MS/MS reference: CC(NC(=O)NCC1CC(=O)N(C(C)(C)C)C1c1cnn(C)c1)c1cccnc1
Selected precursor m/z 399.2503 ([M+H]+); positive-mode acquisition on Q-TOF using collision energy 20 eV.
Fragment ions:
399.2514 (100, C21H31N6O2+), 178.0981 (65, C9H12N3O+), 234.1607 (63, C13H20N3O+), 343.1885 (17, C17H23N6O2+), 123.0928 (11, C7H11N2+), 222.1608 (10, C12H20N3O+), 166.0985 (4, C8H12N3O+), 277.1664 (4, C14H21N4O2+), 149.0722 (3, C8H9N2O+), 251.1876 (2, C13H23N4O+)
